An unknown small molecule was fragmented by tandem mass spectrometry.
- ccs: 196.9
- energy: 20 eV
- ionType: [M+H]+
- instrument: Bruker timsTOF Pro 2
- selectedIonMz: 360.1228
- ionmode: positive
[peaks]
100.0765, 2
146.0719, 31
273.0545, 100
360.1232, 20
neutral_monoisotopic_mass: 359.1149
Ion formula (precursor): C17H19ClN5O2+
Peak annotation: 273.0545 C13H10ClN4O+, 146.0719 C8H8N3+
Which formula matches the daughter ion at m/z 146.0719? C8H8N3+
Neutral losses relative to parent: C4H9NO (morpholine) to 273.0545
Which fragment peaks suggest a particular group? 100.0765 = methylene-morpholinium
What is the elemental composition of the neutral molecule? C17H18ClN5O2
Number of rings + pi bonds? 11
Q: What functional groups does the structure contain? amide; tertiary amine; benzene ring; morpholine; imidazole; aryl chloride
Structure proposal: O=C(Nc1ccc2nc(CN3CCOCC3)[nH]c2c1)c1cc(Cl)c[nH]1
